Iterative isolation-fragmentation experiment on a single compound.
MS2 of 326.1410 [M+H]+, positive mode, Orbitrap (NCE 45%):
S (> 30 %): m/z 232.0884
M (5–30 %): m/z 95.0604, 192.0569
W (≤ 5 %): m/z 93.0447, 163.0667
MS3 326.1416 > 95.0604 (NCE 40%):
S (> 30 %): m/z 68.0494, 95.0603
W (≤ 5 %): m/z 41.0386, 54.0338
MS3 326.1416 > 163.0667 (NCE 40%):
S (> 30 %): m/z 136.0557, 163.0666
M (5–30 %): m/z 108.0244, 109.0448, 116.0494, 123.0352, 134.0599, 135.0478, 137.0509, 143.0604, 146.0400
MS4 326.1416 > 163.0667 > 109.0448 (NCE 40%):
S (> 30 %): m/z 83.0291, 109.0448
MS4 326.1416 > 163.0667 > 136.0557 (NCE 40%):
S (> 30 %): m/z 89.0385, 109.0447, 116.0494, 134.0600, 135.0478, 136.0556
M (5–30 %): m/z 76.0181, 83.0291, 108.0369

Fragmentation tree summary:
C17H17FN5O+ -(C12H10FN3O)-> C5H7N2+
Q: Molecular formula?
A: C17H16FN5O
Q: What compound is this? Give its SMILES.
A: Cc1cc(C(=O)Nc2ccc(-n3nc(C)cc3C)c(F)c2)ncn1
